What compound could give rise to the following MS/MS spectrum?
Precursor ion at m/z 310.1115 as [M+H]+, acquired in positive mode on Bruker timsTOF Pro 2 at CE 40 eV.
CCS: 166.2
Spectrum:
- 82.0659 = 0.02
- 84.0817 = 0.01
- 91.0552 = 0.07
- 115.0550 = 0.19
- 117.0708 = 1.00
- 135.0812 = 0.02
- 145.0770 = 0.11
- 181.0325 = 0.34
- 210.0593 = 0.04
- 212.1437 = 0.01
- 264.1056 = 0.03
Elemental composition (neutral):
C15H19NO4S
Deduced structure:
O=C(O)C1CCCN(S(=O)(=O)c2ccc3c(c2)CCC3)C1
